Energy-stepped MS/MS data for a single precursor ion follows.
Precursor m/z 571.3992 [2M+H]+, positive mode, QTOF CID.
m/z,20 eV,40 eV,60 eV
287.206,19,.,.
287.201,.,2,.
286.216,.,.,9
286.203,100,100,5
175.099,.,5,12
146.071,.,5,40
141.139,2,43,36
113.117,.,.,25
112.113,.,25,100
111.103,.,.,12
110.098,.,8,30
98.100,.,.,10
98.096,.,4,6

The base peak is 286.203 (C16H24N5+) when the collision energy is low and 112.113 (C7H14N+) when it is high.
Question: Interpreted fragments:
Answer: 286.203 C16H24N5+, 175.099 C9H11N4+, 146.071 C8H8N3+, 141.139 C8H17N2+, 112.113 C7H14N+, 110.098 C7H12N+
Question: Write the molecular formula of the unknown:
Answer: C16H23N5
Question: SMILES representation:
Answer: CC1CCNCCC1NCc1nncn1-c1ccccc1
